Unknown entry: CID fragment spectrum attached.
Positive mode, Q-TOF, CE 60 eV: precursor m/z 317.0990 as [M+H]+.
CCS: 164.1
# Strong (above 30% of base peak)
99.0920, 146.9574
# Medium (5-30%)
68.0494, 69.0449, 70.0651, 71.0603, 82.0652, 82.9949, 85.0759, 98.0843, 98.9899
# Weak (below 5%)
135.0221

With [M+H]+ as the ion type, we get M = 317.0990 - 1.0073 = 316.0917.
Even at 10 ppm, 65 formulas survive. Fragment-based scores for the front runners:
C13H20N2O3S2 +0.6 ppm, 100%
C12H20Cl2F2N2O -1.1 ppm, 99%
C10H18F2N2O5S +4.0 ppm, 100%
C9H19F2N4O2PS -5.4 ppm, 100%
Candidate C13H20N2O3S2 preferred (+0.6 ppm, RDBE 5); candidates such as C10H18F2N2O5S achieve the same coverage only with more heteroatom kinds.
The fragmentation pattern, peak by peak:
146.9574 C4H3O2S2+, loss of C9H18N2O
99.0920 C5H11N2+, loss of C8H10O3S2
98.0843 C5H10N2+, loss of C8H11O3S2
82.9949 C4H3S+, loss of C9H18N2O3S
82.0652 C5H8N+, loss of C8H13NO3S2
70.0651 C4H8N+, loss of C9H13NO3S2
68.0494 C4H6N+, loss of C9H15NO3S2
Note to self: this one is CC(C)C(=O)N1CCCN(S(=O)(=O)c2cccs2)CC1, C13H20N2O3S2.
